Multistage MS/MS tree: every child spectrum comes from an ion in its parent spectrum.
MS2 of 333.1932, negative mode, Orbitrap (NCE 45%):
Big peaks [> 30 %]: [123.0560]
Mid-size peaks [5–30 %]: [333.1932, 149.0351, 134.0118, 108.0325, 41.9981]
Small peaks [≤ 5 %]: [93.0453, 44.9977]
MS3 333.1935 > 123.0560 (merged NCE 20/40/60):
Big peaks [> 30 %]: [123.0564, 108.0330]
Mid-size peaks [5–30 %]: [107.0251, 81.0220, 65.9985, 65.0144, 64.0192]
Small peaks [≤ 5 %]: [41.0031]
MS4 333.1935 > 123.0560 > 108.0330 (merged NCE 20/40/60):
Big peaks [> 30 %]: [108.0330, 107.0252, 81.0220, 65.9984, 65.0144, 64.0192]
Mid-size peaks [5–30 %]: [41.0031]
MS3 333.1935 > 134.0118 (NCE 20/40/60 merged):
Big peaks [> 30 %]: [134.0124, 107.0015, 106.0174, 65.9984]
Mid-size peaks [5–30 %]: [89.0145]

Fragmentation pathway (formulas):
C17H25N4O3- -(C11H18N2O2)-> C6H7N2O- -(CH3)-> C5H4N2O-
C17H25N4O3- -(C11H23N2O)-> C6H2N2O2-
Adduct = [M-H]-
Formula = C17H26N4O3
Smiles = COc1cc(NC(=O)N2CCN(C3CCOCC3)CC2C)ccn1
